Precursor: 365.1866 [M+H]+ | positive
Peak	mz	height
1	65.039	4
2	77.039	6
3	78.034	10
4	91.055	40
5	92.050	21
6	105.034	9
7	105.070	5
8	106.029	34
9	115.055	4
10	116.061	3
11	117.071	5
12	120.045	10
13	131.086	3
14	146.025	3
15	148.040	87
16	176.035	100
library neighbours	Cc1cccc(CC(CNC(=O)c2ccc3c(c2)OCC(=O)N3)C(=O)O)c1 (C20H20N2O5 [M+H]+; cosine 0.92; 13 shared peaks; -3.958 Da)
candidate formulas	C22H24N2O3 (+1.7 ppm), C18H30ClFO4 (-6.4 ppm), C22H27ClF2 (+6.6 ppm), C19H25F5O (-8.9 ppm), C19H34Cl2S (+9.6 ppm); 60 CHNOPSFCl formulas within 10 ppm
formula	C22H24N2O3
fragments	176.035 C9H6NO3+, 148.040 C8H6NO2+, 120.045 C7H6NO+, 106.029 C6H4NO+, 105.034 C7H5O+, 92.050 C6H6N+, 91.055 C7H7+, 78.034 C5H4N+
diagnostic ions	105.034 = benzoyl; 91.055 = benzyl/tropylium; 77.039 = phenyl
smiles	CCC(c1ccccc1)C1CCCN1C(=O)c1ccc2c(c1)NC(=O)CO2
name	6-[2-(1-phenylpropyl)pyrrolidine-1-carbonyl]-3,4-dihydro-2H-1,4-benzoxazin-3-one
instrument	Bruker timsTOF Pro 2
collision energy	60 eV
ccs	188.8
